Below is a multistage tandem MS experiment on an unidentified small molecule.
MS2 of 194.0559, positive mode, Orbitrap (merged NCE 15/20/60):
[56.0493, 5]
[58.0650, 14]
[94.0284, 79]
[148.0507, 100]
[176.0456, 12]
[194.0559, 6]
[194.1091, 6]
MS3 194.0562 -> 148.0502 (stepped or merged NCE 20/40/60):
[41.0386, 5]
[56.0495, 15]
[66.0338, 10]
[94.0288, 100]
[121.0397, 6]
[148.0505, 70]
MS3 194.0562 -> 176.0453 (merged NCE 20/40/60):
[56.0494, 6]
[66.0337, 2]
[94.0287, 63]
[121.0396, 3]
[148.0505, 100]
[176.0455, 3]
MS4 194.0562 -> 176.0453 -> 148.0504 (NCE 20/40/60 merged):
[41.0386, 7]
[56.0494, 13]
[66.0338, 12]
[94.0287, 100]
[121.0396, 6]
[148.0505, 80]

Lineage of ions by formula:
C8H8N3O3+ -(CH2O2)-> C7H6N3O+
C8H8N3O3+ -(H2O)-> C8H6N3O2+ -(CO)-> C7H6N3O+
What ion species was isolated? [M+H]+
Which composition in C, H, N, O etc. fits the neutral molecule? C8H7N3O3
Molecular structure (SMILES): O=C(O)Cn1ncn2cccc2c1=O
